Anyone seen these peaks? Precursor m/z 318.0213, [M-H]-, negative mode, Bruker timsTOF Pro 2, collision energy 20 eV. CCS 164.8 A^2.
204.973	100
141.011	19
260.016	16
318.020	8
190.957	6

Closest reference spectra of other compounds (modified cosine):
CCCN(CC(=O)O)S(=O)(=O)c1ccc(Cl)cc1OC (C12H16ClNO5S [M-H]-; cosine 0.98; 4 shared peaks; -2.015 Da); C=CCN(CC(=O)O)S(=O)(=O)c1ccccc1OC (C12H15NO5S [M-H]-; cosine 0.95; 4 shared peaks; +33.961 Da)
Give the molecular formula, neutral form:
C12H14ClNO5S
Deduce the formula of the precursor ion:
C12H13ClNO5S-
Propose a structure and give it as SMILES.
N(CC=C)(CC(=O)O)S(=O)(=O)c1ccc(Cl)cc1OC
Give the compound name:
2-[N-(prop-2-en-1-yl)-4-chloro-2-methoxybenzenesulfonamido]acetic acid
